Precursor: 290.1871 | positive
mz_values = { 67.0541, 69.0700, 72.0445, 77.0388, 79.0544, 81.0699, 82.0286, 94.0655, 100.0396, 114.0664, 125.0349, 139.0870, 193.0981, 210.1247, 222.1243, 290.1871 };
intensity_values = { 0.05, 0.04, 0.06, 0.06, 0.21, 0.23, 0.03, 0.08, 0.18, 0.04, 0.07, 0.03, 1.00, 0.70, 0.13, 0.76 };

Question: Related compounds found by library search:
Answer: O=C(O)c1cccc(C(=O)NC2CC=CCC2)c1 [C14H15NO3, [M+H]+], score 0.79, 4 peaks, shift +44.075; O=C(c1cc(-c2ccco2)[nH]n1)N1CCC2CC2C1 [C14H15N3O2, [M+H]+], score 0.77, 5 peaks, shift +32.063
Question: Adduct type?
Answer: [M+H]+
Question: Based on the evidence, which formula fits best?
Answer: C16H23N3O2
Question: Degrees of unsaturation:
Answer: 7
Question: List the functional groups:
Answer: amide
Question: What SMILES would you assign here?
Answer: O=C(CCc1nnc(C2CCCC2)o1)N1CCC12CCC2
Question: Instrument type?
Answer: Bruker timsTOF Pro 2
Question: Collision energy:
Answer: 20/40/60 eV combined
Question: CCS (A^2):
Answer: 176.7
